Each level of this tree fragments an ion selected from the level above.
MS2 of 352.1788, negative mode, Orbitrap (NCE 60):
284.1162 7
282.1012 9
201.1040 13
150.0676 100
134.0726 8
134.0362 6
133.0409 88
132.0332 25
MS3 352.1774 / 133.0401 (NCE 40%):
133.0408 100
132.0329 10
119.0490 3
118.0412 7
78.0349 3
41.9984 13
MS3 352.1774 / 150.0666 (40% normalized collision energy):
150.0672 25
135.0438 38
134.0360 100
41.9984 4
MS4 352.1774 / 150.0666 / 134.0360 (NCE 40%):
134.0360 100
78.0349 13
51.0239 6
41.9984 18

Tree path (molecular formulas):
C19H22N5O2-, minus C12H17N3O gives C7H5N2O-
C19H22N5O2-, minus C12H14N2O gives C7H8N3O-, minus CH4 gives C6H4N3O-
The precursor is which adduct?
[M-H]-
What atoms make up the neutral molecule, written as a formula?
C19H23N5O2
Annotation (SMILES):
C1(n2c(=O)[nH]c3cc(C(=O)Nc4cc(C(C)C)[nH]n4)ccc32)CCCC1
